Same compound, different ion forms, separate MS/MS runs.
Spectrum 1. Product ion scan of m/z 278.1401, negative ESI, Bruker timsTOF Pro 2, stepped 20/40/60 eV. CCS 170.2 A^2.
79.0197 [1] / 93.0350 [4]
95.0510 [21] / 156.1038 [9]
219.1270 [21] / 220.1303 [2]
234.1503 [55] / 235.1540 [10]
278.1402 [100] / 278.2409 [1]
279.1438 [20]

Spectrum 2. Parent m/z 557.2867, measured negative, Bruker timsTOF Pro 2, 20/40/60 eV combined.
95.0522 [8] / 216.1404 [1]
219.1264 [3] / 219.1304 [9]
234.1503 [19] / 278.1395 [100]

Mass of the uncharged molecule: 279.1474 from 278.1401 as [M-H]-, 279.1470 from 557.2867 as [2M-H]-.
Determine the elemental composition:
C15H21NO4
Annotate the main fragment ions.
from the [M-H]- precursor, 234.1503 C14H20NO2-; 219.1270 C13H17NO2-; 156.1038 C8H14NO2-; 95.0510 C6H7O-; 93.0350 C6H5O-
Molecule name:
3-[1-(2,5-dimethylfuran-3-carbonyl)piperidin-2-yl]propanoic acid
Structure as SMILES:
Cc1cc(C(=O)N2CCCCC2CCC(=O)O)c(C)o1
